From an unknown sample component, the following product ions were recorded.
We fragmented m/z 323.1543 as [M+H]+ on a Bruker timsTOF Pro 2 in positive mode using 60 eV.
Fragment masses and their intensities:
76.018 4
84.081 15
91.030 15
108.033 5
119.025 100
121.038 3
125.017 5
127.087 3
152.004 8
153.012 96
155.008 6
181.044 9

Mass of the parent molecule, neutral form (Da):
322.1463
Ion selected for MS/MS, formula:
C15H23N4O2S+
Peak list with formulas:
181.044 C8H9N2OS+; 153.012 C6H5N2OS+; 119.025 C6H3N2O+; 91.030 C5H3N2+; 84.081 C5H10N+
m/z 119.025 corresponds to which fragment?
C6H3N2O+
Q: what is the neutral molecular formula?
C15H22N4O2S
Resolved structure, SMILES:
CCSc1ccc(NC(=O)N2CCCC(NC(C)=O)C2)cn1
